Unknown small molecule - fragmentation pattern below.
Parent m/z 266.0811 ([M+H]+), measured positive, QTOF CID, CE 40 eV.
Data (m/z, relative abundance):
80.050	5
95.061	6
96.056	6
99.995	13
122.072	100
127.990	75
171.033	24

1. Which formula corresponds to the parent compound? C11H12ClN5O
2. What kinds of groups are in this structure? amide, aniline nitrogen, pyrimidine, aryl chloride
3. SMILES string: O=C(NCCNc1ncccn1)c1cc(Cl)c[nH]1
